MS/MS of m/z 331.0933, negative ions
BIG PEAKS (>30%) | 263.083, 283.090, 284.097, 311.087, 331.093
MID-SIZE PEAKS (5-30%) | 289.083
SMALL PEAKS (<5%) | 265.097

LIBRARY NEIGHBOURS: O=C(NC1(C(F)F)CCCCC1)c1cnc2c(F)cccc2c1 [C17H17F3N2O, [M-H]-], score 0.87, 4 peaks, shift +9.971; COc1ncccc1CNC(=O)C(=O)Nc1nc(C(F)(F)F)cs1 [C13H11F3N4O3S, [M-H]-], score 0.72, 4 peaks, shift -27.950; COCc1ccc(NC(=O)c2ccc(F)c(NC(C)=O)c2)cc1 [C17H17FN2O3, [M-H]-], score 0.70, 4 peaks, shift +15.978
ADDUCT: [M-H]-
CANDIDATE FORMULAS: C17H17FN2O2S (+3.3 ppm), C11H19F3N2O4S (-3.6 ppm), C9H13F5N6O2 (-4.3 ppm), C8H16F3N6O3P (+9.7 ppm); 80 CHNOPSFCl formulas within 10 ppm
FORMULA: C17H17FN2O2S
NEUTRAL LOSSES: FH (hydrogen fluoride) to 311.087, C2H2O (ketene) to 289.083
SMILES: CSCc1ccc(NC(=O)c2ccc(F)c(NC(C)=O)c2)cc1
INSTRUMENT: Bruker timsTOF Pro 2
COLLISION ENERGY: 20 eV
CCS: 185.3
